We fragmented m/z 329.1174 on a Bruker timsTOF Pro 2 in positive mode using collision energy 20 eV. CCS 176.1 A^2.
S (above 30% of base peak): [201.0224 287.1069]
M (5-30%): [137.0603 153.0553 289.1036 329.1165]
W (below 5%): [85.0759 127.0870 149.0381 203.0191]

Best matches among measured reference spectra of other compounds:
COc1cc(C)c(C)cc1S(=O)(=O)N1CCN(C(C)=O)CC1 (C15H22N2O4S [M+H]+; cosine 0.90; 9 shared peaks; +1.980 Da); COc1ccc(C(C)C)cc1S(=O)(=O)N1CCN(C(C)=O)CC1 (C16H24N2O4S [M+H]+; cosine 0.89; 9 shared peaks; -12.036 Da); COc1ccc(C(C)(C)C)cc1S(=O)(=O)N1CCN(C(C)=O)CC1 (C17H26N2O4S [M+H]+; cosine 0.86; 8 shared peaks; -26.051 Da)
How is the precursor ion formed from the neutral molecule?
[M+H]+
Write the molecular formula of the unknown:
C14H20N2O5S
What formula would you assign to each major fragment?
287.1069 C12H19N2O4S+; 201.0224 C8H9O4S+; 149.0381 C4H9N2O2S+; 137.0603 C8H9O2+; 127.0870 C6H11N2O+; 85.0759 C4H9N2+
Structure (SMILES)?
COc1ccc(S(=O)(=O)N2CCN(C(C)=O)CC2)cc1OC
